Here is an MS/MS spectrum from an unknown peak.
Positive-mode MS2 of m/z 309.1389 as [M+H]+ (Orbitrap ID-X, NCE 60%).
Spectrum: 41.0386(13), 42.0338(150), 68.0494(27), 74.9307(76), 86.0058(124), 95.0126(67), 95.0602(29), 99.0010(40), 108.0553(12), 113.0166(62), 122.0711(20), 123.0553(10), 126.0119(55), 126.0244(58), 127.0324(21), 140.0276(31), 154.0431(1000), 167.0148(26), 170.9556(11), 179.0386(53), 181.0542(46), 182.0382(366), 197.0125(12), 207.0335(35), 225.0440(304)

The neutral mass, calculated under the [M+H]+ assumption, is 309.1389 - 1.0073 = 308.1316 Da.
For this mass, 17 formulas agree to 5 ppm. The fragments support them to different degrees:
C11H21FN4O3S -0.7 ppm, 65%
C8H19F3N4O5 +2.8 ppm, 56%
C14H20N4O2S +3.0 ppm, 97%
C13H22ClFN2O3 +4.3 ppm, 53%
C14H20N4O2S explains the most fragment signal, so it is taken as the formula (+3.0 ppm, 7 rings plus double bonds).
Annotated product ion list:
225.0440 C8H9N4O2S+, loss of C6H12
207.0335 C8H7N4OS+, loss of C6H14O
181.0542 C7H9N4S+, loss of C7H12O2
179.0386 C7H7N4S+, loss of C7H14O2
Substructures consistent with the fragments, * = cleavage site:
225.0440 *n1c(=O)c2c(nc3n2CCS3)n(C)c1=O
ID: O=c1c2c(nc3n2CCS3)n(C)c(=O)n1CCCCCC  FORMULA: C14H20N4O2S
